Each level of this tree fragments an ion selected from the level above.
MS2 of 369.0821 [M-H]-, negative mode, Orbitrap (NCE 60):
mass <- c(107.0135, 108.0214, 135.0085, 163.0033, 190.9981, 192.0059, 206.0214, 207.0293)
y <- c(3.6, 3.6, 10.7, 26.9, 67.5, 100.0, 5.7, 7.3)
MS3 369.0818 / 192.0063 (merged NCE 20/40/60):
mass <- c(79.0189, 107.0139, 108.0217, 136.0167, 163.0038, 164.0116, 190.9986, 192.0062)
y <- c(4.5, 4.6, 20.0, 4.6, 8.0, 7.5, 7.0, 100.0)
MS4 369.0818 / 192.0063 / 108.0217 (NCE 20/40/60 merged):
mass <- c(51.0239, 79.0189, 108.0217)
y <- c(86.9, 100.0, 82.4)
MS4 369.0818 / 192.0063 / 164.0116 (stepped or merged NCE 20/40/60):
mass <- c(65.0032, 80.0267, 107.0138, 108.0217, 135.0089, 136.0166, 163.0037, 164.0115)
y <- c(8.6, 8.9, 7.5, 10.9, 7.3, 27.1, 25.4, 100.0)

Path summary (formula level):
C16H17O10-, minus C7H13O5 gives C9H4O5-, minus C3O3 gives C6H4O2-
C16H17O10-, minus C7H13O5 gives C9H4O5-, minus CO gives C8H4O4-
Formula	C16H18O10
Class	Coumarin glycosides
Np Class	Shikimates and Phenylpropanoids / Coumarins / Simple coumarins
Name	Fraxin
Smiles	COc1cc2ccc(=O)oc2c(OC2OC(CO)C(O)C(O)C2O)c1O
Reported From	Fraxinus ornus, Fraxinus longicuspis, Fraxinus excelsior and 9 more
